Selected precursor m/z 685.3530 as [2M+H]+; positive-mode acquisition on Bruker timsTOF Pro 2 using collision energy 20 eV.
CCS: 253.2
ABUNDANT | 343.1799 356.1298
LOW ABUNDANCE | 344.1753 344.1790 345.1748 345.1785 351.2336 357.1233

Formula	C15H26N4O3S
Fragments	343.1799 C15H27N4O3S+
